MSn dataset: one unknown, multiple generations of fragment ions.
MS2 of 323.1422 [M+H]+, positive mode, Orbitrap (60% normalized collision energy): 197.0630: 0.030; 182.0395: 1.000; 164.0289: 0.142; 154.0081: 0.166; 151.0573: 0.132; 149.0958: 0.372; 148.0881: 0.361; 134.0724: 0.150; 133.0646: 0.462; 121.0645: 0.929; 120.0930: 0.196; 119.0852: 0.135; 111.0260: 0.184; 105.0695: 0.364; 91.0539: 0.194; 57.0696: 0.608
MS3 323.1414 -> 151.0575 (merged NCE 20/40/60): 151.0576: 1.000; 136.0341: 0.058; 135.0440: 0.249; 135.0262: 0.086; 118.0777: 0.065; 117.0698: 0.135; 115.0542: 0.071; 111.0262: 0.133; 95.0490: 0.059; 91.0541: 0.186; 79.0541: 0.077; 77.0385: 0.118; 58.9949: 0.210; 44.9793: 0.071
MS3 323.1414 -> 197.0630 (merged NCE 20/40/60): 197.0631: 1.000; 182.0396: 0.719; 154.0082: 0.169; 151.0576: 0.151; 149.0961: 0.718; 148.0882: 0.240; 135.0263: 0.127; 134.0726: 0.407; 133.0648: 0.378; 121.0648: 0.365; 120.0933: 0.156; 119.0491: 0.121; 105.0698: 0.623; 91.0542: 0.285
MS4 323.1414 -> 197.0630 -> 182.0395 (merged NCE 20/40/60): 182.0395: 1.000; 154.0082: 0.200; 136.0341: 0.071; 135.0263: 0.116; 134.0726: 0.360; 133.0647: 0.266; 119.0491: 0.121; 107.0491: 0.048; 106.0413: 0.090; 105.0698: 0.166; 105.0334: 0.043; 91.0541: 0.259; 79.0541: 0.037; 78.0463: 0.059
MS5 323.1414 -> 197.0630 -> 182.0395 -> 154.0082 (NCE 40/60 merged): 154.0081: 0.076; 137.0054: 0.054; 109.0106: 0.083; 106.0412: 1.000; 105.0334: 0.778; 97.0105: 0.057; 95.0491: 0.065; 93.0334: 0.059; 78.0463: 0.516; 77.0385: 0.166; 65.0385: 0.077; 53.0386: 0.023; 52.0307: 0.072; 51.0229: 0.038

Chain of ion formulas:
C16H23N2O3S+ -(C7H12N2O3)-> C9H11S+
C16H23N2O3S+ -(C6H10N2O)-> C10H13O2S+ -(CH3)-> C9H10O2S+ -(C2H4)-> C7H6O2S+
{"formula": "C16H22N2O3S", "smiles": "CCOc1ccc(C(C)(C)C)cc1S(=O)(=O)n1ccc(C)n1", "name": "1-(5-tert-butyl-2-ethoxyphenyl)sulfonyl-3-methylpyrazole"}
